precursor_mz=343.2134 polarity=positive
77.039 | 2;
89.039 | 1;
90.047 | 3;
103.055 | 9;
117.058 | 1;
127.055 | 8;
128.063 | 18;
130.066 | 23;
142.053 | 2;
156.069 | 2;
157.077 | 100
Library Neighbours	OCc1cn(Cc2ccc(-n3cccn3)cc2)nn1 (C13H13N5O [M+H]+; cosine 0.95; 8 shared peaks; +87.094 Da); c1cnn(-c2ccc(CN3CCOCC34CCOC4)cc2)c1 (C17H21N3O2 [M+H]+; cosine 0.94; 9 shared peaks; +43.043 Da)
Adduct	[M+H]+
Candidate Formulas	C19H26N4O2 (+1.6 ppm), C16H27FN4O3 (-1.7 ppm), C18H30O6 (+5.5 ppm), C15H22N10 (+9.4 ppm); 33 CHNOPSFCl formulas within 10 ppm
Formula	C19H26N4O2
Fragments	157.077 C10H9N2+; 130.066 C9H8N+; 128.063 C10H8+; 127.055 C10H7+; 103.055 C8H7+
Name	2-[methyl(1-{[4-(1H-pyrazol-1-yl)phenyl]methyl}azepan-4-yl)amino]acetic acid
Smiles	CN(CC(=O)O)C1CCCN(Cc2ccc(-n3cccn3)cc2)CC1
Instrument	Bruker timsTOF Pro 2
Collision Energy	60 eV
Ccs	180.9
